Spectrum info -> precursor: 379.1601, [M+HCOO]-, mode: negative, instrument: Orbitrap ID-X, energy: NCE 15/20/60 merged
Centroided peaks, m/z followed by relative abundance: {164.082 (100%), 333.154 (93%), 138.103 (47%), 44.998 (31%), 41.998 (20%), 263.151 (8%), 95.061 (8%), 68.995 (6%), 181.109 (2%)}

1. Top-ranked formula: C14H21F3N4O2
2. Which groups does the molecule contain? alcohol, urea, piperidine, pyrazole, trifluoromethyl
3. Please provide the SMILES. Cc1cc(CC(C)NC(=O)N2CCC(O)(C(F)(F)F)CC2)n[nH]1
